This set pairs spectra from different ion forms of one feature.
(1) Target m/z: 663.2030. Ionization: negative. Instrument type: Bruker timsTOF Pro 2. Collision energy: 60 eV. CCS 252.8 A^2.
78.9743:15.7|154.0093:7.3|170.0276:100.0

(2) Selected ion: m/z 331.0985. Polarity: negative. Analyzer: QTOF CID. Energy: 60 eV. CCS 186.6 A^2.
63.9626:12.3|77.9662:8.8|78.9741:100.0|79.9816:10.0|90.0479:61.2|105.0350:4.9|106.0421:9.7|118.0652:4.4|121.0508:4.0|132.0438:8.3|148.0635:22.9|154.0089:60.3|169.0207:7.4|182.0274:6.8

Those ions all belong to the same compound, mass 332.1051 from 663.2030 as [2M-H]-, 332.1058 from 331.0985 as [M-H]-.
1. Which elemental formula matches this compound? C14H16N6O2S
2. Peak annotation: from the [2M-H]- precursor, 170.0276 C7H8NO2S-, 78.9743 HNO2S-
3. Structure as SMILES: C(CNc1ccc2nc(C)nn2n1)c1ccc(S(N)(=O)=O)cc1
